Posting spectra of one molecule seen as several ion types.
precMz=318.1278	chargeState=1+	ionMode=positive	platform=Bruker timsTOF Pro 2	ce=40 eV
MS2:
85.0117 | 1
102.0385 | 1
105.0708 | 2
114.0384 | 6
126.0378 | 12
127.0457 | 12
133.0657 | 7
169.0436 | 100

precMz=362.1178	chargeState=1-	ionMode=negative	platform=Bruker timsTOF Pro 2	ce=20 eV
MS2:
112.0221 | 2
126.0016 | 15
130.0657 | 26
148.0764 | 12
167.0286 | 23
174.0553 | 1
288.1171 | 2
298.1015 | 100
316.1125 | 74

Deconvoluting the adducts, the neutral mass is 317.1205 from 318.1278 as [M+H]+, 317.1196 from 362.1178 as [M+HCOO]-.
- Which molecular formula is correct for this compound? C16H19N3O2S
- Identify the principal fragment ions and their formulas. from the [M+H]+ precursor, 169.0436 C7H9N2OS+, 133.0657 C9H9O+, 127.0457 C6H9NS+, 126.0378 C6H8NS+, 114.0384 C5H8NS+
- 2D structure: Cc1nc(C)c(CNC(=O)NC2c3ccccc3CC2O)s1
